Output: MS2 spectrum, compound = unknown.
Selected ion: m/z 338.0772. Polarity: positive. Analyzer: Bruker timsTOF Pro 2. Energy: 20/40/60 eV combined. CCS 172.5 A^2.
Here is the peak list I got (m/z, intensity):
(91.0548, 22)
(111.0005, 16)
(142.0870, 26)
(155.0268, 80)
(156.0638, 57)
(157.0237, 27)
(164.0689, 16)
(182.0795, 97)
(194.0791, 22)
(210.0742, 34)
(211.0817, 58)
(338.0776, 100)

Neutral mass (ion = [M+H]+): 338.0772 - 1.0073 = 337.0699 Da.
96 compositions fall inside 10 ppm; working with C14H15ClF3NO3 (+2.0 ppm; RDBE 6).
How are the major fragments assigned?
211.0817 C8H12F3NO2+, loss of C6H4ClO
210.0742 C8H11F3NO2+, loss of C6H5ClO
194.0791 C8H11F3NO+, loss of C6H5ClO2
182.0795 C7H11F3NO+, loss of C7H5ClO2
164.0689 C7H9F3N+, loss of C7H7ClO3
156.0638 C5H9F3NO+, loss of C9H7ClO2
142.0870 C7H12NO2+, loss of C7H4ClF3O
These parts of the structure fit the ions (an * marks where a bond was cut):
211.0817 *C(C)C(=O)N1CCC(O)(C(F)(F)F)C1
210.0742 *C(C)C(=O)N1CCC(O)(C(F)(F)F)C1
194.0791 *C(C)C(=O)N1CCC(*)(C(F)(F)F)C1
156.0638 *N1CCC(O)(C(F)(F)F)C1
The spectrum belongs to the C14H15ClF3NO3 compound CC(Oc1cccc(Cl)c1)C(=O)N1CCC(O)(C(F)(F)F)C1.
Other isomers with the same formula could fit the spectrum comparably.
